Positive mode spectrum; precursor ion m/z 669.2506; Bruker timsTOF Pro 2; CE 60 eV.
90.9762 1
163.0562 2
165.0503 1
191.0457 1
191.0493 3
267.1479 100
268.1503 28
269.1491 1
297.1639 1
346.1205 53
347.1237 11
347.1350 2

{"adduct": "[2M+Na]+", "formula": "C15H21N3O3S", "smiles": "N1(C(=O)C2CCN(S(N)(=O)=O)CC2)c2ccccc2CC1C"}
